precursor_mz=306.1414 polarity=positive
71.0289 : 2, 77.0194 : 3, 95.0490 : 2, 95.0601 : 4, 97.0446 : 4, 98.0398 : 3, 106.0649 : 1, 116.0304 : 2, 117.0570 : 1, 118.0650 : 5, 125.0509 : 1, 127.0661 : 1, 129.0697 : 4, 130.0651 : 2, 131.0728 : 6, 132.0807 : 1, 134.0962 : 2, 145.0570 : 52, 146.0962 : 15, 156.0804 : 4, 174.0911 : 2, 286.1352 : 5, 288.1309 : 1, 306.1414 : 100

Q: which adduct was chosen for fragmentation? [M+H]+. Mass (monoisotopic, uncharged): 305.1340. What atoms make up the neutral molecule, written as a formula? C16H17F2N3O. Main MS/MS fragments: 146.0962 C10H12N+, 145.0570 C6H7F2N2+, 131.0728 C9H9N+. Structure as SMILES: Cc1cc(C(F)F)nn1CC(=O)N1c2ccccc2CC1C. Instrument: Orbitrap ID-X. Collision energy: stepped or merged NCE 15/20/30/60.
